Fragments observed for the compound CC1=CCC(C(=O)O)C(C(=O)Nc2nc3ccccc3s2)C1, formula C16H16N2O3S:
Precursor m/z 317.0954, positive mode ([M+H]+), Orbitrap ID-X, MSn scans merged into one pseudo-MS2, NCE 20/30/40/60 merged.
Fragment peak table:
medium, 5–30 %:
65.038 [C5H5+] 124.021 177.012 [C8H5N2OS+] 299.085 [C16H15N2O2S+] 317.096 [C16H17N2O3S+]
tall, > 30 %:
93.070 [C7H9+] 109.011 151.032 [C7H7N2S+]
